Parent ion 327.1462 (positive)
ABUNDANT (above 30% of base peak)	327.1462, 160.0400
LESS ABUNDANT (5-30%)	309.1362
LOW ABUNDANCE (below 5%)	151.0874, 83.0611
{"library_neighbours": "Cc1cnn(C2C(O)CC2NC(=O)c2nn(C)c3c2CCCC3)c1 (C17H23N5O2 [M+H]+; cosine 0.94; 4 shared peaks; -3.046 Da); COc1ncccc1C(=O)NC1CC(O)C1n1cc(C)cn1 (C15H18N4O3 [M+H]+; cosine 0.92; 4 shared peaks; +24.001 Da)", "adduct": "[M+H]+", "candidate_formulas": "C14H19FN4O4 (-0.3 ppm), C17H18N4O3 (+3.2 ppm), C17H21ClF2N2 (+8.6 ppm); 44 CHNOPSFCl formulas within 10 ppm", "formula": "C17H18N4O3", "precursor_ion": "C17H19N4O3+", "groups": "amide, alcohol, benzene ring, pyrazole", "smiles": "c12cc(C(=O)NC3CC(O)C3n3cc(C)cn3)ccc1nc(C)o2", "instrument": "Bruker timsTOF Pro 2", "collision_energy": "20 eV", "ccs": "181.2"}
